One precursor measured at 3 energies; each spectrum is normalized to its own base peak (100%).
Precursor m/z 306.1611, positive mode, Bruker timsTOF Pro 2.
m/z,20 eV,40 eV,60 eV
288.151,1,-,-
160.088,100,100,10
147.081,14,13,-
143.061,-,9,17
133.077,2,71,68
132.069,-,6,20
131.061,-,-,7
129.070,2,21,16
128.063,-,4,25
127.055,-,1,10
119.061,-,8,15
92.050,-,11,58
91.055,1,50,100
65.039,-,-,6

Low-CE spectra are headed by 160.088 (C9H10N3+); high-CE spectra are headed by 91.055 (C7H7+).
Adduct: [M+H]+
Fragments: 160.088 C9H10N3+, 147.081 C10H11O+, 143.061 C9H7N2+, 129.070 C10H9+, 128.063 C10H8+, 127.055 C10H7+, 92.050 C6H6N+, 91.055 C7H7+
Formula: C19H19N3O
Smiles: O=C(CCCc1ccccc1)Nc1ccccc1-n1cccn1
